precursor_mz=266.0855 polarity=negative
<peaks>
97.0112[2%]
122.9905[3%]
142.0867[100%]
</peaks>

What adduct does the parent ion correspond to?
[M-H]-
Possible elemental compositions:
C11H19F2NS2 (+0.3 ppm), C13H17NO3S (-0.5 ppm), C14H10FN5 (+2.8 ppm), C7H18N5O2PS (+3.3 ppm); 9 CHNOPSFCl formulas within 5 ppm
Which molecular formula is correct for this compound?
C13H17NO3S
Elemental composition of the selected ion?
C13H16NO3S-
Write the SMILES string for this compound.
O=C(O)CC1CCN(C(=O)Cc2cccs2)CC1
Instrument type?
Orbitrap ID-X
Energy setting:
30% (normalized)
